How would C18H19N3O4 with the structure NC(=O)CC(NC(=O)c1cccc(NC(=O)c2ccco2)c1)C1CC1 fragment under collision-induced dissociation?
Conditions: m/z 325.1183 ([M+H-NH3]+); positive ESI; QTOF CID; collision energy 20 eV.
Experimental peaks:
95.0497	162	C6H7O+
214.0503	999	C12H8NO3+
231.0769	100	C12H11N2O3+
283.1086	262	C16H15N2O3+
325.1182	32	C18H17N2O4+
